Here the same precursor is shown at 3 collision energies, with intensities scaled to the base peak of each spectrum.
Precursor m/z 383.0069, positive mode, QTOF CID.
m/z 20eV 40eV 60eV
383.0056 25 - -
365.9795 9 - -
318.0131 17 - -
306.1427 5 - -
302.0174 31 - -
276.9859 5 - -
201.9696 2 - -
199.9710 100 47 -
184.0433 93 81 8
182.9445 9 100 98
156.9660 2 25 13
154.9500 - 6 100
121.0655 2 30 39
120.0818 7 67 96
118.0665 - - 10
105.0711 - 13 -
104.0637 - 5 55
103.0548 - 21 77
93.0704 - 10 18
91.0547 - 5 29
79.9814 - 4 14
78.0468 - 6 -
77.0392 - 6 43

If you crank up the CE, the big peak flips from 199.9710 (C7H7BrNO+) to 154.9500 (C6H4Br+).
Adduct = [M+H]+
Fragments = 302.0174 C15H13BrNO+; 199.9710 C7H7BrNO+; 184.0433 C8H10NO2S+; 182.9445 C7H4BrO+; 156.9660 C6H6Br+; 154.9500 C6H4Br+; 120.0818 C8H10N+; 118.0665 C8H8N+
Formula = C15H15BrN2O3S
Smiles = C(C)(NC(=O)c1cccc(Br)c1)c1ccc(S(N)(=O)=O)cc1
